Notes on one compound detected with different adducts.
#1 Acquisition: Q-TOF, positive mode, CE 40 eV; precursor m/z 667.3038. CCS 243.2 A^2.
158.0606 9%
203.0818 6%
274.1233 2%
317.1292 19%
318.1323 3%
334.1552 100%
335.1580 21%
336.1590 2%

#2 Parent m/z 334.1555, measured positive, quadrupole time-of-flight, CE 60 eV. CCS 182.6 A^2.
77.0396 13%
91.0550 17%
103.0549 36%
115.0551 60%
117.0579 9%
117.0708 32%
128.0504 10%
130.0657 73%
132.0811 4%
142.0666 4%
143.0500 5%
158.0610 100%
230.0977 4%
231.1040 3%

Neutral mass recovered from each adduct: 333.1483 from 667.3038 as [2M+H]+; 333.1482 from 334.1555 as [M+H]+.
Best-fit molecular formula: C20H19N3O2
Major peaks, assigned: from the [M+H]+ precursor, 158.0610 C10H8NO+, 130.0657 C9H8N+, 117.0708 C9H9+, 115.0551 C9H7+, 103.0549 C8H7+
Which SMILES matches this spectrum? Cn1cc(C(=O)N2CCc3c(cccc3C(N)=O)C2)c2ccccc21
